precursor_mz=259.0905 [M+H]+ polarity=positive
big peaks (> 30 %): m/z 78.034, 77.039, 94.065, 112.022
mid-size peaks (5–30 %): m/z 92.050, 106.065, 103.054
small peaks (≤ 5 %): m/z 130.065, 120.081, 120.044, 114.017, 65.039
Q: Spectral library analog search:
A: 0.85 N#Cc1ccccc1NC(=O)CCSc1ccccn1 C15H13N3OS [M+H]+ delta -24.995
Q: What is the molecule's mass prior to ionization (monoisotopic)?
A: 258.0827
Q: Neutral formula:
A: C14H14N2OS
Q: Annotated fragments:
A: 94.065 C6H8N+, 78.034 C5H4N+, 77.039 C6H5+
Q: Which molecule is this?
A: N-phenyl-3-(pyridin-2-ylsulfanyl)propanamide
Q: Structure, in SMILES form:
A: O=C(CCSc1ccccn1)Nc1ccccc1
Q: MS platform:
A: Bruker timsTOF Pro 2
Q: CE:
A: 60 eV
Q: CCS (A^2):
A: 157.3
